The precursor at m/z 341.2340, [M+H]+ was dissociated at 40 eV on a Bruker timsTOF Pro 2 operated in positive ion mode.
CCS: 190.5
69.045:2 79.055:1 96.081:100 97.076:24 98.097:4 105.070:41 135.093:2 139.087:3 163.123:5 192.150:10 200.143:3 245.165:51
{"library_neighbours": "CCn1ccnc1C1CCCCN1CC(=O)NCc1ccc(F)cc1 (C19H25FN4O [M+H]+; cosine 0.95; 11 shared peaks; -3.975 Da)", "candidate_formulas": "C20H28N4O (+1.2 ppm), C18H33N2O2P (-3.6 ppm), C15H34FN2O3P (-7.0 ppm), C12H29FN6O4 (+9.7 ppm); 22 CHNOPSFCl formulas within 10 ppm", "formula": "C20H28N4O", "smiles": "CCn1ccnc1C1CCCCN1CC(=O)NCc1ccc(C)cc1"}
